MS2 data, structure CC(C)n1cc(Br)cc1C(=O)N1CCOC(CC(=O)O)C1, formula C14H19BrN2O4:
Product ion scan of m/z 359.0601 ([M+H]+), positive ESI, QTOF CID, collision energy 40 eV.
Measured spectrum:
strong (>30%): 213.987 [C8H9BrNO+] 171.940 [C5H3BrNO+]
medium (5-30%): 146.082 [C6H12NO3+] 143.944 [C4H3BrN+] 128.071 [C6H10NO2+] 88.041 [C3H6NO2+]
weak (<5%): 130.051 [C5H8NO3+] 86.061 [C4H8NO+] 85.030 [C4H5O2+]
